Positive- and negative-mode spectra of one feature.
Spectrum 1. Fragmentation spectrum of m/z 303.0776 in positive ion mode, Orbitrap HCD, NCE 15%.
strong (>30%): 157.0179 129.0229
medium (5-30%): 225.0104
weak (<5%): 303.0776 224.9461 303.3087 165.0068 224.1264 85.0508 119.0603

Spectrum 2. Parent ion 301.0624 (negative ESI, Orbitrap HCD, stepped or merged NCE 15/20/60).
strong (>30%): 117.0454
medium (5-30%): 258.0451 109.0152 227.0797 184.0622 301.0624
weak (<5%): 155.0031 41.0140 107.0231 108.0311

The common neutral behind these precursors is 302.0703 from 303.0776 as [M+H]+, 302.0697 from 301.0624 as [M-H]-.
{"formula": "C11H10N8OS", "fragments": "from the [M-H]- precursor, 155.0031 C4H3N4OS-, 109.0152 C3HN4O-", "smiles": "O=C(CSc1nnnn1-c1ccccc1)Nc1ncn[nH]1"}
